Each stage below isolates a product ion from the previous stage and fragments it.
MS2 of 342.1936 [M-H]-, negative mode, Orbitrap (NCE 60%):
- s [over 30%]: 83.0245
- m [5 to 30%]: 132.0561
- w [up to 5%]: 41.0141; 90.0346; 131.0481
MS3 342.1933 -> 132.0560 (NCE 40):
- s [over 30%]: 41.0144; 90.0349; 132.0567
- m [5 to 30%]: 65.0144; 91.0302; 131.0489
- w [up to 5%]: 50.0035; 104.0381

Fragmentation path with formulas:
C18H24N5O2- -(C11H18N2O2)-> C7H6N3-
1. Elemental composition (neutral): C18H25N5O2
2. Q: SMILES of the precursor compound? Cc1nc(-c2cccc(NC(=O)NCCC3CCN(C)CC3)c2)no1
